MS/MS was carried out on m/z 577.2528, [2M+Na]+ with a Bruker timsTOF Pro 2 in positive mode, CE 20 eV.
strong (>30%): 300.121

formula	C15H19NO4
fragments	300.121 C15H19NNaO4+
